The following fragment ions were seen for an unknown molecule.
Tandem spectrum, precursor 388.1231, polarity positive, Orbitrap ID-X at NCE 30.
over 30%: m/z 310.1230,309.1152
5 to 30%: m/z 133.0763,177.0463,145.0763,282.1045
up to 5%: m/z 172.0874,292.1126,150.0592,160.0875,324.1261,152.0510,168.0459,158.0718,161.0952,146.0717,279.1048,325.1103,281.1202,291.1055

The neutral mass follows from [M+H]+ as 388.1231 - 1.0073 = 387.1158 Da.
Elemental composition C18H18FN5O2S (-1.8 ppm, RDBE 12), picked from 63 formulas within 5 ppm.
Assigned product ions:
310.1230 C17H15FN4O+, loss of CH4NOS
309.1152 C17H14FN4O+, loss of CH5NOS
Fragment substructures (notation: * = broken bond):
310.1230 *Cc1cccc(Nc2ncnc(-c3ccc(F)cc3OC)n2)c1
309.1152 *Cc1cccc(Nc2ncnc(-c3ccc(F)cc3OC)n2)c1
Final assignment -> Atuveciclib, C18H18FN5O2S, COc1cc(F)ccc1-c1ncnc(Nc2cccc(CS(C)(=N)=O)c2)n1
